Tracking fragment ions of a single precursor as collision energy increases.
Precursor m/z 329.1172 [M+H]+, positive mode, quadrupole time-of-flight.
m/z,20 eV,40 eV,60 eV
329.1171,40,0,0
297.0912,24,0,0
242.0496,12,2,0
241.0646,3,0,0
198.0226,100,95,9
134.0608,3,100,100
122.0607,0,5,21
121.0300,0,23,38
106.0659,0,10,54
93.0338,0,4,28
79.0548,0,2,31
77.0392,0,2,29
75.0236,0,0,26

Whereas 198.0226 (C8H8NO3S+) is the most intense fragment under gentle conditions, 134.0608 (C8H8NO+) prevails under harsh ones.
{"fragments": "297.0912 C13H17N2O4S+, 242.0496 C10H12NO4S+, 198.0226 C8H8NO3S+, 134.0608 C8H8NO+, 122.0607 C7H8NO+, 106.0659 C7H8N+, 79.0548 C6H7+, 77.0392 C6H5+", "formula": "C14H20N2O5S", "smiles": "CNS(=O)(=O)c1ccc(C(=O)N2CCOC(COC)C2)cc1"}
